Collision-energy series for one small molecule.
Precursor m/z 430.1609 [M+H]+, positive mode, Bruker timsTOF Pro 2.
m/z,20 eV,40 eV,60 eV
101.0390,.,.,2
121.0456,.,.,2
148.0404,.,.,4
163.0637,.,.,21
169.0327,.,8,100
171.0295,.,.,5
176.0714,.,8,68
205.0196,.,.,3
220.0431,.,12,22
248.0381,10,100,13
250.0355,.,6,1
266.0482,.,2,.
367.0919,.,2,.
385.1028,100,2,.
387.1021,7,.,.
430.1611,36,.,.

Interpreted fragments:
385.1028 C20H18FN2O3S+, 248.0381 C12H10NO3S+, 220.0431 C11H10NO2S+
Provide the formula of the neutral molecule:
C22H24FN3O3S
SMILES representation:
c1(-c2nc(C(=O)NCC(c3cccc(F)c3)N(C)C)cs2)ccc(OC)c(OC)c1
